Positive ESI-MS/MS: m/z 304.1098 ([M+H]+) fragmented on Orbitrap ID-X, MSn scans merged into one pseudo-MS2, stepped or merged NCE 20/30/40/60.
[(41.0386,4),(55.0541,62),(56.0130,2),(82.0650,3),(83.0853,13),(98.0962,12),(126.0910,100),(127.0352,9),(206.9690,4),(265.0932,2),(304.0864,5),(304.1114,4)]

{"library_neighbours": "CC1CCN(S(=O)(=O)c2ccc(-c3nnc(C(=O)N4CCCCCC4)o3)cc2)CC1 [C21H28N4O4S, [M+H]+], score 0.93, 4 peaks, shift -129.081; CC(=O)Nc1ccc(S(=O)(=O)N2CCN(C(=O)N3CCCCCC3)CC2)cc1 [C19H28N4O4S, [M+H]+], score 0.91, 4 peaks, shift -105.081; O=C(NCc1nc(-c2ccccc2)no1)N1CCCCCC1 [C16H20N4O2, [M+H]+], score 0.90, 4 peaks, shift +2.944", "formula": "C17H18ClNO2", "fragments": "126.0910 C7H12NO+; 98.0962 C6H12N+; 83.0853 C6H11+; 55.0541 C4H7+; 41.0386 C3H5+", "rdbe": "9", "smiles": "c1cccc2c(Cl)c(OC(=O)N3CCCCCC3)ccc12"}
